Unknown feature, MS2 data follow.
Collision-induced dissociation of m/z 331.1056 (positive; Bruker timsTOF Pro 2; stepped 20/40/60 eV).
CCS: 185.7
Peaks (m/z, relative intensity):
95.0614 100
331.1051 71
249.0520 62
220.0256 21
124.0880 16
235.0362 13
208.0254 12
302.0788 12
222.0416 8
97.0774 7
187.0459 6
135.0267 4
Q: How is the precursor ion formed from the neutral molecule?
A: [M+H]+
Q: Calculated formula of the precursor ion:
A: C16H19N4S2+
Q: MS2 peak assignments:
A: 249.0520 C12H13N2S2+, 220.0256 C11H10NS2+, 95.0614 C5H7N2+
Q: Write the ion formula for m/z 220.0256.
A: C11H10NS2+
Q: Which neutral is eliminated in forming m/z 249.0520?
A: C4H6N2
Q: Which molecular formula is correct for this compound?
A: C16H18N4S2
Q: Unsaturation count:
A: 10
Q: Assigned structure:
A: Cc1nc(-c2cc3c(s2)CCN(Cc2nccn2C)C3)cs1
